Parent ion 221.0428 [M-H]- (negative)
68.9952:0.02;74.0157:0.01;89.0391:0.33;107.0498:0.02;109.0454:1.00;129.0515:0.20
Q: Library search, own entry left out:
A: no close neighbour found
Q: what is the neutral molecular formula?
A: C9H9F3O3
Q: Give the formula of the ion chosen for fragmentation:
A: C9H8F3O3-
Q: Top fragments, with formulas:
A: 129.0515 C7H7F2-; 89.0391 C7H5-
Q: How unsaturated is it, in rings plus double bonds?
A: 4
Q: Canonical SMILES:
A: CC(C)c1occ(C(F)(F)F)c1C(=O)O
Q: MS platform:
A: Orbitrap ID-X
Q: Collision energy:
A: 60% (normalized)
